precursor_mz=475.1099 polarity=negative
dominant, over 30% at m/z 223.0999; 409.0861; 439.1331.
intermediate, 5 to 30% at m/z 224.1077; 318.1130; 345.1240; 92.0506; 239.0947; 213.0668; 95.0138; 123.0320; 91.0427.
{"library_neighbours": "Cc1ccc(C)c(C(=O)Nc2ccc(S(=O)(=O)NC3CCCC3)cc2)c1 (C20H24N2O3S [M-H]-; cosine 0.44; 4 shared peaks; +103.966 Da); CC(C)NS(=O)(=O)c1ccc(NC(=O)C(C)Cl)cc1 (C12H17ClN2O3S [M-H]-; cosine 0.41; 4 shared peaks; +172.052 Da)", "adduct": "[M+Cl]-", "formula": "C23H24N2O5S", "precursor_ion": "C23H24ClN2O5S-", "groups": "amide, methoxy, aniline nitrogen, sulfonamide, benzene ring", "smiles": "COc1ccc(OC)c(NS(=O)(=O)c2ccc(NC(=O)CCc3ccccc3)cc2)c1", "instrument": "Orbitrap ID-X, MSn scans merged into one pseudo-MS2", "collision_energy": "stepped or merged NCE 15/20/40/60"}
